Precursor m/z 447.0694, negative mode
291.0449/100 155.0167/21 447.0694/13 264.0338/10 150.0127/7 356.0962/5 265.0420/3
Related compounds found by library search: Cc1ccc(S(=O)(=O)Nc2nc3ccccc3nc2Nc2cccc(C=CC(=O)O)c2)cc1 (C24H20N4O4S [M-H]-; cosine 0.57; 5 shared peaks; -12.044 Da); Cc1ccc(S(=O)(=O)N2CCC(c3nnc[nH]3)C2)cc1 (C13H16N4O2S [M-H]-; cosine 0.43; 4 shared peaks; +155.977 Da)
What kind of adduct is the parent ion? [M-H]-
MolecularFormula: C21H16N6O2S2
Peak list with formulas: 155.0167 C7H7O2S-; 150.0127 C6H4N3S-
Chemical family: Benzene and substituted derivatives / Toluenes
Which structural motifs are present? aniline nitrogen; sulfonamide; benzene ring
In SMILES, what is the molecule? n1c(Nc2ccc3nsnc3c2)c(NS(=O)(=O)c2ccc(C)cc2)nc2ccccc12
Instrument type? Orbitrap ID-X
Energy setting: NCE 45%
